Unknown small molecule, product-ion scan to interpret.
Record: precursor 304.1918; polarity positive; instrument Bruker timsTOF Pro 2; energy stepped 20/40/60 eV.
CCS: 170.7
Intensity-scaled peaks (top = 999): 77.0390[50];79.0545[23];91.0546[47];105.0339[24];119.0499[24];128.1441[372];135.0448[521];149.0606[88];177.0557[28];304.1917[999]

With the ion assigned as [M+H]+, the free molecule has mass 304.1918 - 1.0073 = 303.1845.
A 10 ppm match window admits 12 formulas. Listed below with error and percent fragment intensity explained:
C11H25N7OS +1.3 ppm, 42%
C18H25NO3 +3.6 ppm, 100%
C16H27F2NS +4.3 ppm, 44%
C16H22FN5 -4.6 ppm, 42%
Alternative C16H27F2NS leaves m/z 135.0448 unexplained; C18H25NO3 annotates it as C8H7O2+.
C18H25NO3 explains the most fragment signal, so it is taken as the formula (+3.6 ppm, 7 rings plus double bonds).
Major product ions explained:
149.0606 C9H9O2+, loss of C9H17NO
135.0448 C8H7O2+, loss of C10H19NO
128.1441 C8H18N+, loss of C10H8O3
91.0546 C7H7+, loss of C11H19NO3; benzyl/tropylium
77.0390 C6H5+, loss of C12H21NO3; phenyl
The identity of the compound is CCCC1CCCCN1C(=O)CCc1cccc2c1OCO2, formula C18H25NO3.
